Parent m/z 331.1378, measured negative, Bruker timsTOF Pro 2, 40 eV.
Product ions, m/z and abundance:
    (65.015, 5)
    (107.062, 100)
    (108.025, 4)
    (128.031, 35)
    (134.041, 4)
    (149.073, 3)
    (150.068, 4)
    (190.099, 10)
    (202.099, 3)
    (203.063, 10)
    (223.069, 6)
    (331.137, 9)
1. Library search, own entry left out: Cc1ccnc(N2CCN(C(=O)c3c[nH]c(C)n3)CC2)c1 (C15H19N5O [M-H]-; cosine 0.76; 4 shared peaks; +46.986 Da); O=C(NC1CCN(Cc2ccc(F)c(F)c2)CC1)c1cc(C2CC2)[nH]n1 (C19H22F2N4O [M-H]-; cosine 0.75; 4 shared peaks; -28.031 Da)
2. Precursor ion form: [M-H]-
3. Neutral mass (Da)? 332.1449
4. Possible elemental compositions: C17H18F2N4O (+0.6 ppm), C16H23ClF2N2O (-4.9 ppm), C16H26Cl2N2O (+8.6 ppm), C16H28O3S2 (-8.8 ppm), C15H26ClN2O2P (+9.1 ppm); 52 CHNOPSFCl formulas within 10 ppm
5. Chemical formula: C17H18F2N4O
6. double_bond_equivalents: 10
7. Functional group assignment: amide; aniline nitrogen; benzene ring; pyrrolidine; pyrazole; aryl fluoride
8. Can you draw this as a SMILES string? O=C(NC1CCN(c2ccc(F)cc2F)C1)c1cc(C2CC2)[nH]n1
